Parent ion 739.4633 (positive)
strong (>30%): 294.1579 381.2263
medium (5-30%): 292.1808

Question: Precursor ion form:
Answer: [2M+Na]+
Question: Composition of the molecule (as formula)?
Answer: C20H30N4O2
Question: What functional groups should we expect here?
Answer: amide, alcohol, tertiary amine, benzene ring, piperidine, imidazole
Question: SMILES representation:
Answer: CCCn1c(CN2CCCC(O)(CC(=O)N(C)C)C2)nc2ccccc21
Question: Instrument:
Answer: Bruker timsTOF Pro 2
Question: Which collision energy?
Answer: 60 eV
Question: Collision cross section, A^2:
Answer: 274.3
